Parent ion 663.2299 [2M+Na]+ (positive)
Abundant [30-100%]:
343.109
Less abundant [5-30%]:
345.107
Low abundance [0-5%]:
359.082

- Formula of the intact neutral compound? C16H20N2O3S
- Which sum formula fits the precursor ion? C32H40N4NaO6S2+
- Major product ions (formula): 343.109 C16H20N2NaO3S+
- Determine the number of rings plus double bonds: 8
- Instrument: Bruker timsTOF Pro 2
- Which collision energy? stepped 20/40/60 eV
- CCS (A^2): 249.5
